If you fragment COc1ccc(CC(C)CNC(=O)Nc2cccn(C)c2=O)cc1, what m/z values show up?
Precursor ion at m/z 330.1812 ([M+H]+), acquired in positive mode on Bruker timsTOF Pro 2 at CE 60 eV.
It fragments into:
[68.049 3] C4H6N+
[80.050 14] C5H6N+
[82.053 13] C4H6N2+
[91.055 3] C7H7+
[95.061 20] C5H7N2+
[97.076 11] C5H9N2+
[107.061 16] C6H7N2+
[110.048 22] C5H6N2O+
[121.065 21] C8H9O+
[123.055 10] C6H7N2O+
[125.071 100] C6H9N2O+
[151.051 19] C7H7N2O2+
Ion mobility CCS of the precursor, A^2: 172.9
